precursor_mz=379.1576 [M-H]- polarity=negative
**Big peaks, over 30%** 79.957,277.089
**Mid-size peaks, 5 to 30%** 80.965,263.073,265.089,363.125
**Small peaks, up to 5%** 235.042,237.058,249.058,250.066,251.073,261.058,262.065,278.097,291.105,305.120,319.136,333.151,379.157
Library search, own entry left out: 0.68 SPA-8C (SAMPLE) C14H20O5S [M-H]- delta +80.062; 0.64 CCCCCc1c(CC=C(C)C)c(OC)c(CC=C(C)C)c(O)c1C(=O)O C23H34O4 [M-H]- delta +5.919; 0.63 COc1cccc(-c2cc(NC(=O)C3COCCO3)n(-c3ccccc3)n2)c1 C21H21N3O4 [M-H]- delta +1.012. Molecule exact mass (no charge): 380.1657. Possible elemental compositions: C15H29ClN4O3S (0.0 ppm), C20H28O5S (-2.3 ppm), C24H28S2 (+4.3 ppm); 47 CHNOPSFCl formulas within 5 ppm. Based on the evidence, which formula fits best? C20H28O5S. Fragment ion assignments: 277.089 C15H17O3S-, 80.965 HO3S-, 79.957 O3S-. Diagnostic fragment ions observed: 79.957 = SO3 radical anion. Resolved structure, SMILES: C1CC(C)(C(=O)O)C2CCc3cc(C(C)C)c(S(=O)(=O)O)cc3C2(C)C1. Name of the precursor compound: Ecabet. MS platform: Orbitrap ID-X. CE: NCE 75%.
